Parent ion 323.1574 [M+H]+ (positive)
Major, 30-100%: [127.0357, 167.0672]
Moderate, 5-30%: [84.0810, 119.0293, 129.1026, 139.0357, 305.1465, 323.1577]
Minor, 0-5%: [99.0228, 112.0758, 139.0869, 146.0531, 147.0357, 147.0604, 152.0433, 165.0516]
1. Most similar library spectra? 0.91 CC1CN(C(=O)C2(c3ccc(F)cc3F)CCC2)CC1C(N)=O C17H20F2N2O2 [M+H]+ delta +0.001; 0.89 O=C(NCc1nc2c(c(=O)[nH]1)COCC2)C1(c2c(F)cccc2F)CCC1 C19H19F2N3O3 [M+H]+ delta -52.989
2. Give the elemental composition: C17H20F2N2O2
3. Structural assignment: O=C1NCCCCC1NC(=O)C1(c2ccc(F)cc2F)CCC1
4. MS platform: Bruker timsTOF Pro 2
5. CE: 20/40/60 eV combined
6. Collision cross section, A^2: 171.8
